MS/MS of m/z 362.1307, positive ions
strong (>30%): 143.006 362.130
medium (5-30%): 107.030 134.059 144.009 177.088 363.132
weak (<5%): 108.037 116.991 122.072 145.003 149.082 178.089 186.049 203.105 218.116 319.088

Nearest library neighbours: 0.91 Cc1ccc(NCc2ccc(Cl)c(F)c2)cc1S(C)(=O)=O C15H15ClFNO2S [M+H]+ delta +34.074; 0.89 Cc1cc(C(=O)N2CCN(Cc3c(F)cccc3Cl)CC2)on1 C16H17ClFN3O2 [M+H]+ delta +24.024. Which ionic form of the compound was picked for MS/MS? [M+H]+. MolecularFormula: C16H17ClFN7. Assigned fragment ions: 218.116 C9H12N7+; 177.088 C7H9N6+; 143.006 C7H5ClF+; 107.030 C7H4F+. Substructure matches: tertiary amine; benzene ring; piperazine; pyrimidine; aryl fluoride; aryl chloride. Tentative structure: Cn1nnc2c(N3CCN(Cc4ccc(F)cc4Cl)CC3)ncnc21. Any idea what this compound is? 1-[(2-chloro-4-fluorophenyl)methyl]-4-{3-methyl-3H-[1,2,3]triazolo[4,5-d]pyrimidin-7-yl}piperazine. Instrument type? Bruker timsTOF Pro 2. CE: 20/40/60 eV combined. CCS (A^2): 185.1.
